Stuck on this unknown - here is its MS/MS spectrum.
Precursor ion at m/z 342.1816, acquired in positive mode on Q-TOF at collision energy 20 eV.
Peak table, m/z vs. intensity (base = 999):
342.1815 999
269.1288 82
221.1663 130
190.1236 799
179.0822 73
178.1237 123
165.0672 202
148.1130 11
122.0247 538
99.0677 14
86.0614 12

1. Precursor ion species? [M+H]+
2. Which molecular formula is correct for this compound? C19H23N3O3
3. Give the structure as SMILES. c1ccccc1C1C(CN(C)C(=O)c2ccc(O)nc2)OCCN1C
